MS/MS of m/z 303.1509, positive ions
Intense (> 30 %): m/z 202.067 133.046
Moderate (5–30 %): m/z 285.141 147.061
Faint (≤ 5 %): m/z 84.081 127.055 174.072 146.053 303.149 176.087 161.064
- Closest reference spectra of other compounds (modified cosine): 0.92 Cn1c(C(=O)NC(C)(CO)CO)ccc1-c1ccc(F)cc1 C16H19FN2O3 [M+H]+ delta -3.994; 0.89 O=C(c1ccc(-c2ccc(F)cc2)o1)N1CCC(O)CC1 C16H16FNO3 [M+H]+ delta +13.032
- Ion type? [M+H]+
- Exact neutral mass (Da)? 302.1431
- Which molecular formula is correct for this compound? C17H19FN2O2
- What's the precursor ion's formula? C17H20FN2O2+
- Substructures: amide, alcohol, benzene ring, aryl fluoride
- Exam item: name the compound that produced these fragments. 5-(4-fluorophenyl)-N-{[1-(hydroxymethyl)cyclopropyl]methyl}-1-methyl-1H-pyrrole-2-carboxamide
- What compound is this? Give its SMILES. Cn1c(C(=O)NCC2(CO)CC2)ccc1-c1ccc(F)cc1
- Instrument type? Bruker timsTOF Pro 2
- Collision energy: 20/40/60 eV combined
- CCS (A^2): 175.1
